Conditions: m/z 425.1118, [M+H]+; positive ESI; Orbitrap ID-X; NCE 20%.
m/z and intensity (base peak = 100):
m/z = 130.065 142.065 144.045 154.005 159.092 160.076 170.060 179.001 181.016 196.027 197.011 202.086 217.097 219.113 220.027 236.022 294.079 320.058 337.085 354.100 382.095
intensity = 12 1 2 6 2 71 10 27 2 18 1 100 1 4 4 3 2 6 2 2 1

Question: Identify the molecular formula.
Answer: C20H17ClN6O3
Question: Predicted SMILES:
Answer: COC(=O)C(Cc1c[nH]c2ccccc12)NC(=O)c1ccc(Cl)cc1-n1cnnn1
